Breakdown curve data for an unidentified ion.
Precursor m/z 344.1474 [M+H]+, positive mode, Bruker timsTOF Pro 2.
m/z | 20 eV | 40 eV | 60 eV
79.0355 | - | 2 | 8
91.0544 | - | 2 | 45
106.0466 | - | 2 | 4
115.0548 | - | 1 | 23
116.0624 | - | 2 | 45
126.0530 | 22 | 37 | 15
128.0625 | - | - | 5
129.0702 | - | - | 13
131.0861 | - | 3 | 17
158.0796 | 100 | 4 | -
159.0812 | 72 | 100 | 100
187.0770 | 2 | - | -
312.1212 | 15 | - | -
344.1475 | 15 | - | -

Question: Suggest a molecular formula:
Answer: C17H20F3NO3
Question: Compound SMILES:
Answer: COCC(C)(NC(=O)Cc1coc2cc(C)c(C)cc12)C(F)(F)F
